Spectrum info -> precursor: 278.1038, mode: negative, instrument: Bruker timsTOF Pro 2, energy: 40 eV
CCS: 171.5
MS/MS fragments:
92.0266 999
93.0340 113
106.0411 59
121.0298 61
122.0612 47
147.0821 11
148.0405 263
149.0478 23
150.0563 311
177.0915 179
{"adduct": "[M-H]-", "precursor_ion": "C14H16NO5-", "fragments": "177.0915 C11H13O2-; 150.0563 C8H8NO2-; 148.0405 C8H6NO2-; 122.0612 C7H8NO-; 121.0298 C7H5O2-; 106.0411 C7H6O-; 93.0340 C6H5O-; 92.0266 C6H4O-", "formula": "C14H17NO5", "rdbe": "7", "smiles": "O=C(O)CNC(=O)c1cccc(OCC2CCCO2)c1"}
